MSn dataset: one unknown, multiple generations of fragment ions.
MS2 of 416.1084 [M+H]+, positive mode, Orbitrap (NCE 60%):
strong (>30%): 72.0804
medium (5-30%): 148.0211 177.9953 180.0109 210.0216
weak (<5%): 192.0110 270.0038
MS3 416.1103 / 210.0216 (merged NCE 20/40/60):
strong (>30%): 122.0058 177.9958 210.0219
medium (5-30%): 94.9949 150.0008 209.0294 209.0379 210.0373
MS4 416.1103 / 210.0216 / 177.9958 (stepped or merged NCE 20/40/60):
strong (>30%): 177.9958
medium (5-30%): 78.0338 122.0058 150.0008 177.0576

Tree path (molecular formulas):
C20H22N3O3S2+, minus C11H14N2S gives C9H8NO3S+, minus CH4O gives C8H4NO2S+
{"formula": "C20H21N3O3S2", "smiles": "COC(=O)c1c(NC(=O)c2nc3ccccc3s2)sc2c1CCN(C(C)C)C2"}
